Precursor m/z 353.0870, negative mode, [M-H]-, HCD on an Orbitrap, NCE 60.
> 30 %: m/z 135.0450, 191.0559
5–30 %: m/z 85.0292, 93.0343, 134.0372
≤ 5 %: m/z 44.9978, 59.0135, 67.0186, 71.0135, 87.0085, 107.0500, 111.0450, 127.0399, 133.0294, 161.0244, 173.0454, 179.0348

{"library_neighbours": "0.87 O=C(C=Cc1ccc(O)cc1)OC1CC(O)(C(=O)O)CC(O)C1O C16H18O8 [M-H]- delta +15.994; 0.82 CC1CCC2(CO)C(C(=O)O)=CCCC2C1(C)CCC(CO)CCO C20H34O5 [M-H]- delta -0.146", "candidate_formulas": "C12H22F4O3S2 (-1.1 ppm), C16H18O9 (-2.3 ppm), C10H17ClF2N8S (-3.0 ppm); 56 CHNOPSFCl formulas within 5 ppm", "formula": "C16H18O9", "precursor_ion": "C16H17O9-", "fragments": "191.0559 C7H11O6-; 173.0454 C7H9O5-; 135.0450 C8H7O2-; 134.0372 C8H6O2-; 127.0399 C6H7O3-; 111.0450 C6H7O2-; 93.0343 C6H5O-; 85.0292 C4H5O2-", "diagnostic_ions": "191.0559 = quinate, 179.0348 = caffeate, 59.0135 = acetate or sugar cross-ring ion", "class": "Alcohols and polyols", "np_class": "Shikimates and Phenylpropanoids / Phenylpropanoids (C6-C3) / Cinnamic acids and derivatives", "smiles": "c1cc(C=CC(=O)OC2CC(O)(C(=O)O)CC(O)C2O)cc(O)c1O", "reported_from": "Malus pumila, Malus domestica, Hypericum perforatum and 419 more"}
